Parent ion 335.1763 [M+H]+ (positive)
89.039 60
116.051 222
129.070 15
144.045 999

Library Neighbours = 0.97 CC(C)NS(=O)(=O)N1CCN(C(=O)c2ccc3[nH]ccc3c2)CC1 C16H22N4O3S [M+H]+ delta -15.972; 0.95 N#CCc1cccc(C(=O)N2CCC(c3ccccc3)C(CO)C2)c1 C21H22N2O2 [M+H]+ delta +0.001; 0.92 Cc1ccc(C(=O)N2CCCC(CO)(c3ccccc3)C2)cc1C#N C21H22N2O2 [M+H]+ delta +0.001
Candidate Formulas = C12H24FN6O2P (+2.3 ppm), C21H22N2O2 (+2.7 ppm), C14H27FN4S2 (+8.7 ppm); 40 CHNOPSFCl formulas within 10 ppm
Formula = C21H22N2O2
Groups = amide, alcohol, nitrile, benzene ring, piperidine
Smiles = Cc1ccc(C(=O)N2CCC(c3ccccc3)C(CO)C2)cc1C#N
Instrument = Bruker timsTOF Pro 2
Collision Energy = 40 eV
Ccs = 185.9
